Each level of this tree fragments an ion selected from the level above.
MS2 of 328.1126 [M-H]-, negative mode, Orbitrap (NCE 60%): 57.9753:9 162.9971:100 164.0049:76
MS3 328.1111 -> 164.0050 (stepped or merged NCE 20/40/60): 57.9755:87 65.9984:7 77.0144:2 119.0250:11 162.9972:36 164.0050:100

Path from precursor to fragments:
C17H18N3O2S- -(C10H14NO)-> C7H4N2OS-
Q: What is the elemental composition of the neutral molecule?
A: C17H19N3O2S
Q: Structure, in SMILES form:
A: COc1ccc2nc(SCc3ncc(C)c(OC)c3C)[nH]c2c1
Q: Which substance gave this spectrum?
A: Ufiprazole
